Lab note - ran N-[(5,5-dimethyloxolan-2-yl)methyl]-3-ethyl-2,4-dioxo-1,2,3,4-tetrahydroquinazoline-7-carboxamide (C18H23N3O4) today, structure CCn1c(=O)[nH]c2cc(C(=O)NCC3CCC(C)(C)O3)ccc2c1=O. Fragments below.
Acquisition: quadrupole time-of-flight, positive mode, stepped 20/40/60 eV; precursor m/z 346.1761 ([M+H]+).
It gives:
- tall (> 30 %): 217.061, 328.167, 346.177, 95.086
- medium (5–30 %): 189.066, 161.072, 118.029, 161.035, 133.040, 105.045, 234.088
- short (≤ 5 %): 106.030, 272.105, 260.102
Collision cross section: 264.4
